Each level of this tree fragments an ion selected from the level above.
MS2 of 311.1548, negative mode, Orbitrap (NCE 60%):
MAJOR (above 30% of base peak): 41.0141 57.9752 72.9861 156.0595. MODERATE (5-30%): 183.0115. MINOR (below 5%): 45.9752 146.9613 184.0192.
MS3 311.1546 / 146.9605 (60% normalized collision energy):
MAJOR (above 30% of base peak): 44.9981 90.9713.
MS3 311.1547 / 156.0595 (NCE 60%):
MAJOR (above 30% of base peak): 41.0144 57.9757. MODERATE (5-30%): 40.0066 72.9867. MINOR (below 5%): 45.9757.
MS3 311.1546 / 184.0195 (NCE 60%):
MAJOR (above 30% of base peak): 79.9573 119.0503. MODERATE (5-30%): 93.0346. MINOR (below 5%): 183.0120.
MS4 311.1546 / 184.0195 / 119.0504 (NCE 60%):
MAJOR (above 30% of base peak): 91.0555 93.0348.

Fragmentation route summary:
C14H23N4O2S-, minus C8H13NO2 gives C6H10N3S-
ADDUCT: [M-H]-
FORMULA: C14H24N4O2S
SMILES: CC1(C)CC(NC(=O)Nc2nnc(C(C)(C)C)s2)CCO1
